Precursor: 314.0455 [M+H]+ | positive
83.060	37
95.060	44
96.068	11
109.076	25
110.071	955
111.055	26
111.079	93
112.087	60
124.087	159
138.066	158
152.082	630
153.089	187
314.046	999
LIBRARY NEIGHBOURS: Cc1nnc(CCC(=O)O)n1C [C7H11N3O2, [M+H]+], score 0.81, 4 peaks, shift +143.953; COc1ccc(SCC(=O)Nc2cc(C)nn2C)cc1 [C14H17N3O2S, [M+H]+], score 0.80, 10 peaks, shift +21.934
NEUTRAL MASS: 313.0385
FORMULA: C13H13Cl2N3O2
FRAGMENTS: 153.089 C7H11N3O+, 152.082 C7H10N3O+, 138.066 C6H8N3O+, 124.087 C6H10N3+, 110.071 C5H8N3+
GROUPS: amide, benzene ring, pyrazole, aryl chloride
SMILES: Cc1cc(NC(=O)COc2ccc(Cl)cc2Cl)n(C)n1
INSTRUMENT: Orbitrap ID-X
COLLISION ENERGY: NCE 20/30/60 merged
